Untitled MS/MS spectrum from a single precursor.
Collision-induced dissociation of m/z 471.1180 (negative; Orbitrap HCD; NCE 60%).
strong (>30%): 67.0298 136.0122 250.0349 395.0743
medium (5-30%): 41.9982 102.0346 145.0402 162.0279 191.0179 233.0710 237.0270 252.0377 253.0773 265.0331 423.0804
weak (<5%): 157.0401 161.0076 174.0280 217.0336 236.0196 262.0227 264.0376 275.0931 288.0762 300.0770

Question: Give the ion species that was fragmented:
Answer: [M-H]-
Question: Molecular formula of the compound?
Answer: C22H16F4N6O2
Question: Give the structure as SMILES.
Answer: c1c(Cc2n[nH]c(=O)c3ccccc23)ccc(F)c1C(=O)N1CCn2nc(C(F)(F)F)nc2C1
Question: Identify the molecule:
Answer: Fluzoparib
